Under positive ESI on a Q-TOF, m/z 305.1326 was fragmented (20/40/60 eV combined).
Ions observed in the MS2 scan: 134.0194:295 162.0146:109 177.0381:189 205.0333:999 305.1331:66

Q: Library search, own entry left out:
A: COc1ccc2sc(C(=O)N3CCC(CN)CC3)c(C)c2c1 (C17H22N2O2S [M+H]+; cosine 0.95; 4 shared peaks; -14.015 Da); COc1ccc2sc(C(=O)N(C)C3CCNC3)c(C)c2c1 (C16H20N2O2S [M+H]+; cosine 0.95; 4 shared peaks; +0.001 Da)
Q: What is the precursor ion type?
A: [M+H]+
Q: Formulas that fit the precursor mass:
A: C16H20N2O2S (+2.5 ppm), C13H24ClF3S (+4.6 ppm), C11H18F2N6S (-9.4 ppm); 42 CHNOPSFCl formulas within 10 ppm
Q: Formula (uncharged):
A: C16H20N2O2S
Q: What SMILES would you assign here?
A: COc1ccc2sc(C(=O)N3CCC(N)CC3)c(C)c2c1
